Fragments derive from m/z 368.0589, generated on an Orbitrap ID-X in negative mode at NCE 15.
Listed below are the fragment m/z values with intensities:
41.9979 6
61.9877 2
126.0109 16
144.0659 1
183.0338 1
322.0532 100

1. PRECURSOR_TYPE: [M+HCOO]-
2. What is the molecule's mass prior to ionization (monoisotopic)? 323.0608
3. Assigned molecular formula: C13H14ClN5OS
4. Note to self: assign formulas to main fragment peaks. 322.0532 C13H13ClN5OS-; 41.9979 CNO-
5. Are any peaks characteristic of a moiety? 41.9979 = cyanate
6. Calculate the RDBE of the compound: 9
7. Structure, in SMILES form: Cc1nnc(N2CC(NC(=O)Nc3cccc(Cl)c3)C2)s1
